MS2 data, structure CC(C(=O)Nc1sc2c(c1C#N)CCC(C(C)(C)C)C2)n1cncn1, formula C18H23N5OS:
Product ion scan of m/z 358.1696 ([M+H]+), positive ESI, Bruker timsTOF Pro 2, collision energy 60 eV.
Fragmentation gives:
medium (5-30%): [189.049,137.018,162.035,187.034,271.127,261.142,163.035,217.080]
tall (above 30% of base peak): [177.049,203.064,151.034,70.041]
CCS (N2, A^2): 194.6
